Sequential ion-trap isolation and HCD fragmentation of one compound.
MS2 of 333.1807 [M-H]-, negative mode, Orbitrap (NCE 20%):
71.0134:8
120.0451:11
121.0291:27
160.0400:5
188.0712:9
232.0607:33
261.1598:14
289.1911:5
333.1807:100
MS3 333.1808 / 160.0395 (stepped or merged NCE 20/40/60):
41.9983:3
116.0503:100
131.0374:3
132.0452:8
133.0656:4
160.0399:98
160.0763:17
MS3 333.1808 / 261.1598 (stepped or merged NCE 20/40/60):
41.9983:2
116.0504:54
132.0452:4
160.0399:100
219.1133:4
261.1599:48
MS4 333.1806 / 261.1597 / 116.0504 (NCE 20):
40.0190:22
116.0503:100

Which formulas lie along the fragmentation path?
C18H25N2O4-, minus C9H19NO2 gives C9H6NO2-
C18H25N2O4-, minus C3H4O2 gives C15H21N2O2-, minus C7H15NO2 gives C8H6N-
{"formula": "C18H26N2O4", "class": "Amino acids, peptides, and analogues", "smiles": "CCCN(CCC)C(=O)C(CCC(=O)O)NC(=O)c1ccccc1", "name": "proglumide"}
